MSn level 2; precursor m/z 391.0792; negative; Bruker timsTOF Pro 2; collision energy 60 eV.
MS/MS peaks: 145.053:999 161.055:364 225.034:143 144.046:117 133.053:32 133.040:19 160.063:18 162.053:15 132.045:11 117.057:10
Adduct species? [M-H]-. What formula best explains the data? C18H20N2O4S2. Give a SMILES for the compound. O=C1CCc2cc(S(=O)(=O)N3CC(CO)C(c4ccsc4)C3)ccc2N1.
